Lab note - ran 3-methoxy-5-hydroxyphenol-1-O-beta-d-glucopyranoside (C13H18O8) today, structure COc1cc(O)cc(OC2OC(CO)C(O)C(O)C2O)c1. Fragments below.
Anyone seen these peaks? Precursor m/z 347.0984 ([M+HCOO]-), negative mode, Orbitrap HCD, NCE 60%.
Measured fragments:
INTENSE at m/z 124.0163 [C6H4O3-] / 139.0398 [C7H7O3-].
MODERATE at m/z 44.9979 [CHO2-].
FAINT at m/z 71.0135 [C3H3O2-] / 96.0214 [C5H4O2-].
